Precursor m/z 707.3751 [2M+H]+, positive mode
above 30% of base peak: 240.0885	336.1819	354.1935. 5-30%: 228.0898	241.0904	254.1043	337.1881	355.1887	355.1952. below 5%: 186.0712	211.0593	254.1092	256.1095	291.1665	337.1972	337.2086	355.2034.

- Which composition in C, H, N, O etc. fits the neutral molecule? C19H23N5O2
- Which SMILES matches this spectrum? O=c1[nH]c(NCC(O)C2CCCCC2)nc2c1cnn2-c1ccccc1
- Known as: 6-[(2-cyclohexyl-2-hydroxyethyl)amino]-1-phenyl-1H,4H,5H-pyrazolo[3,4-d]pyrimidin-4-one
- Instrument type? Bruker timsTOF Pro 2
- Energy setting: 60 eV
- CCS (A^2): 282.7
